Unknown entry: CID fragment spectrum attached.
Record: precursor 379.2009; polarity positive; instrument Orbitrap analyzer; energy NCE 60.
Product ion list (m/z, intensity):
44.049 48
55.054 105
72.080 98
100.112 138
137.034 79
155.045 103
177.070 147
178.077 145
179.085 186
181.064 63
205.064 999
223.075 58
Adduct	[M+H]+
Neutral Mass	378.1943
Precursor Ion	C23H27N2O3+
Fragments	205.064 C15H9O+, 179.085 C14H11+, 177.070 C14H9+
Formula	C23H26N2O3
Rdbe	12
Groups	ester; urea; benzene ring
Smiles	CC1=C(C(=O)OC2CCCCCC2)C(c2cccc3ccccc23)NC(=O)N1
Name	cycloheptyl 6-methyl-4-(1-naphthyl)-2-oxo-1,2,3,4-tetrahydro-5-pyrimidinecarboxylate
